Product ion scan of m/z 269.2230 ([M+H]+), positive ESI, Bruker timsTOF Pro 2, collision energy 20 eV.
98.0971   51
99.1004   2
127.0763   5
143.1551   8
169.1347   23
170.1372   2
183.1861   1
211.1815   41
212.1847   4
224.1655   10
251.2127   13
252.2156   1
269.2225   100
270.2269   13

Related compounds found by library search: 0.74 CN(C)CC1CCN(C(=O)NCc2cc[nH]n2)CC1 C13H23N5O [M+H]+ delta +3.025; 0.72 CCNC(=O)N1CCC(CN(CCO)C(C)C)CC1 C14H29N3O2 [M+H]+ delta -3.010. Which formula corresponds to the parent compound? C15H28N2O2. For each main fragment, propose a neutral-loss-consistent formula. 251.2127 C15H27N2O+, 224.1655 C13H22NO2+, 211.1815 C12H23N2O+, 169.1347 C9H17N2O+, 143.1551 C8H19N2+, 127.0763 C7H11O2+, 98.0971 C6H12N+. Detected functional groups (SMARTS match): amide; secondary amine; piperidine. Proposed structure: CCNCC1CCN(C(=O)C2CCOC2CC)CC1. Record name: rac-ethyl({1-[(2R,3S)-2-ethyloxolane-3-carbonyl]piperidin-4-yl}methyl)amine.
